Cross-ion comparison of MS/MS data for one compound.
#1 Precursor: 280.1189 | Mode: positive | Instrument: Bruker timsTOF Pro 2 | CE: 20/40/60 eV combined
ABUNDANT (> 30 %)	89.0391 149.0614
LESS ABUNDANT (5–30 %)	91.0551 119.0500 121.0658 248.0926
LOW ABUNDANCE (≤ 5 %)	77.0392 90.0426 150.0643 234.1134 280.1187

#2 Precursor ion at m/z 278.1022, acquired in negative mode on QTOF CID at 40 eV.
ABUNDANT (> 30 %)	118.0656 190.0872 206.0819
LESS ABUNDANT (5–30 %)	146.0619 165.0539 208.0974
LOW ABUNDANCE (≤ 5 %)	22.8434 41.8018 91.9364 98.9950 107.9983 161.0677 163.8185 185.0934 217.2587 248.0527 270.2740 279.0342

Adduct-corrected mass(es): 279.1116 from 280.1189 as [M+H]+; 279.1095 from 278.1022 as [M-H]-.
Formula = C14H17NO5
Fragments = from the [M-H]- precursor, 208.0974 C11H14NO3-; 206.0819 C11H12NO3-; 190.0872 C11H12NO2-; 146.0619 C9H8NO-; 118.0656 C8H8N-
Smiles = COCc1cccc(C(=O)N2CCOC(C(=O)O)C2)c1
